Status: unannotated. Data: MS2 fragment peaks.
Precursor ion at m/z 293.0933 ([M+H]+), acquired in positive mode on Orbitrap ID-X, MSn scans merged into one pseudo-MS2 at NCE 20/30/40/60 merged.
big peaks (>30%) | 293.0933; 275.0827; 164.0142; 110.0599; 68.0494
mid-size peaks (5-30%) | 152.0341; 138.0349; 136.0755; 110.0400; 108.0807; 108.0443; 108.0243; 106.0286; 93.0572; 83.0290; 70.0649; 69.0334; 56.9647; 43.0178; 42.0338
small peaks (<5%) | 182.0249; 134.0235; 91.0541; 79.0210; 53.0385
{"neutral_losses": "H2O (water) to 275.0827", "formula": "C14H13FN2O4", "smiles": "o1nc(C)c(CC(=O)Nc2ccc(F)c(C(=O)O)c2)c1C"}
